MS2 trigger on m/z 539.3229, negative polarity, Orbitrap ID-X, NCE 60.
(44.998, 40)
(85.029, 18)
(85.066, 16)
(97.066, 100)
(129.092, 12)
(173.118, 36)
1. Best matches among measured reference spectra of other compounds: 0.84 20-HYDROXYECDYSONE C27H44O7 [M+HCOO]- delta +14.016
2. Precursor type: [M+HCOO]-
3. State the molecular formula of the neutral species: C28H46O7
4. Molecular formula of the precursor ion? C29H47O9-
